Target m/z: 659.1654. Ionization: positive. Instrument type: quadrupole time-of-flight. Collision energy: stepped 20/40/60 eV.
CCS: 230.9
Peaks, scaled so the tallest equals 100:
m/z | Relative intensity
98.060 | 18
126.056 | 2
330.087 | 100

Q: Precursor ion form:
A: [2M+H]+
Q: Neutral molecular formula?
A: C14H11F4N3O2
Q: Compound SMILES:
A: CN1CC(c2nc(-c3ccc(C(F)(F)F)cc3F)no2)CC1=O
